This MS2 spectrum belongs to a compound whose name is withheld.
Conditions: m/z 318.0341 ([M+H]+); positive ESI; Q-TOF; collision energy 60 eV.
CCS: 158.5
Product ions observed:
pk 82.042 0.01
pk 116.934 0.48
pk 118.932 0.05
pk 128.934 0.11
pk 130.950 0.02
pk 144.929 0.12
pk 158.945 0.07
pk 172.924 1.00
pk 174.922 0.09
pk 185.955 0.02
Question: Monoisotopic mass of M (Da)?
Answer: 317.0263
Question: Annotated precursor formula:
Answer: C12H17BrNO4+
Question: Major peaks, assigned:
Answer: 172.924 C5H2BrO2+; 144.929 C4H2BrO+; 128.934 C4H2Br+; 116.934 C3H2Br+
Question: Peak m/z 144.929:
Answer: C4H2BrO+
Question: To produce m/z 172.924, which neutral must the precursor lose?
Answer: C7H15NO2
Question: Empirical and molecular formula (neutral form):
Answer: C12H16BrNO4
Question: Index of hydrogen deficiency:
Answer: 5
Question: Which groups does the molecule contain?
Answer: amide; methoxy; pyrrolidine; furan; aryl bromide
Question: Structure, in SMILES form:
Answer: COCC1CC(OC)CN1C(=O)c1occc1Br
